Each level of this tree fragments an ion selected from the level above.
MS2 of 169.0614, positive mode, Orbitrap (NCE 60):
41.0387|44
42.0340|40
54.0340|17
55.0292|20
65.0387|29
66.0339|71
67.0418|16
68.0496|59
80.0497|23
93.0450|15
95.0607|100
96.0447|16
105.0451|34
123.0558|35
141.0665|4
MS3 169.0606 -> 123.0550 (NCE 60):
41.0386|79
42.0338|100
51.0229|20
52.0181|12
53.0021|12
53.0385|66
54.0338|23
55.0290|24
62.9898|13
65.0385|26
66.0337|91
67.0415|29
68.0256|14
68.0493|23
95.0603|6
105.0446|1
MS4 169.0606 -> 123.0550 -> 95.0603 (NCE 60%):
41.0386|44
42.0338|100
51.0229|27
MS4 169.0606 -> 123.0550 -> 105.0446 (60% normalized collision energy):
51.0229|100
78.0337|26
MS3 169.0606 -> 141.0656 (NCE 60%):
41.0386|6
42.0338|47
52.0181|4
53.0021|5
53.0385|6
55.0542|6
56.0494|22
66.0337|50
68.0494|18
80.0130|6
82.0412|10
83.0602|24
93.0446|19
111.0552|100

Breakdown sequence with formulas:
C7H9N2O3+ -(CH2O2)-> C6H7N2O+ -(CO)-> C5H7N2+
C7H9N2O3+ -(CH2O2)-> C6H7N2O+ -(H2O)-> C6H5N2+
C7H9N2O3+ -(CO)-> C6H9N2O2+
How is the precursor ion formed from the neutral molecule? [M+H]+. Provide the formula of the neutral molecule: C7H8N2O3. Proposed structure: Cc1ccc(=O)n(CC(=O)O)n1.
